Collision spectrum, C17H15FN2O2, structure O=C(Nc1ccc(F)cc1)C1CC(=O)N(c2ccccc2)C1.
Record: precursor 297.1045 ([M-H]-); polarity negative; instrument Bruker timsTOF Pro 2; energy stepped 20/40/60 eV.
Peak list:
```text
	[92.050,23] C6H6N-
	[95.030,22] C6H4F-
	[110.041,209] C6H5FN-
	[136.021,57] C7H3FNO-
	[146.062,38] C9H8NO-
	[162.036,41] C9H5FNO-
	[164.052,398] C9H7FNO-
	[174.056,22] C10H8NO2-
	[192.047,1000] C10H7FNO2-
	[297.105,29] C17H14FN2O2-
```
